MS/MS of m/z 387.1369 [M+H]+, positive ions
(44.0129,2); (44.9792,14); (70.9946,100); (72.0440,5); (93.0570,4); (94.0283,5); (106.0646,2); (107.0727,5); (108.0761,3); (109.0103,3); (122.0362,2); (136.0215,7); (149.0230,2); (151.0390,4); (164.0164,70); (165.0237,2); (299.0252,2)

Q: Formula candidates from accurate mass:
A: C20H22N2O4S (-1.0 ppm), C21H23FN2S2 (+2.5 ppm), C13H24F6N2S2 (+2.9 ppm); 72 CHNOPSFCl formulas within 5 ppm
Q: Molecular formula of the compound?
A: C20H22N2O4S
Q: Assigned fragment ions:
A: 164.0164 C8H6NOS+; 151.0390 C8H7O3+; 136.0215 C7H6NS+; 72.0440 C3H6NO+
Q: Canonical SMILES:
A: CCN(CC)C(=O)c1ccc(OCc2csc(-c3ccco3)n2)c(OC)c1
Q: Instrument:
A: Orbitrap ID-X
Q: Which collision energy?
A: 60% (normalized)
